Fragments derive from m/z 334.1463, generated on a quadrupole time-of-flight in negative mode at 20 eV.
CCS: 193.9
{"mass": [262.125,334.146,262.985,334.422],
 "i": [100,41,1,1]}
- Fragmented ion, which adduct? [M-H]-
- Give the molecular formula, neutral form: C18H22FNO4
- Fragment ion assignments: 262.125 C15H17FNO2-
- Annotated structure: O=C(O)CCN(C(=O)C1CC1c1cccc(F)c1)C1CCOCC1
